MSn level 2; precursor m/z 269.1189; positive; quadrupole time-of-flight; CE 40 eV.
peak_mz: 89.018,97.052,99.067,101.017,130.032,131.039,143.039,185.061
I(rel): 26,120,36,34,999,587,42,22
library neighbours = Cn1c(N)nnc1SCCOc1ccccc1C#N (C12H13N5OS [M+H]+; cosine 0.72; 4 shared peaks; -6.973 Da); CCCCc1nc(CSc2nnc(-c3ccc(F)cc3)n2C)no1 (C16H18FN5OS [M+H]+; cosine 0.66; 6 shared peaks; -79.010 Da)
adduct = [M+H]+
candidate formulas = C7H17FN6O2S (-0.6 ppm), C12H19F3OS (+2.8 ppm), C10H16N6OS (+3.7 ppm), C14H18ClFN2 (-9.8 ppm); 22 CHNOPSFCl formulas within 10 ppm
formula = C10H16N6OS
fragments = 143.039 C4H7N4S+, 131.039 C3H7N4S+, 101.017 C3H5N2S+, 99.067 C3H7N4+, 97.052 C3H5N4+
smiles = CCCCc1nc(CSc2nnc(N)n2C)no1
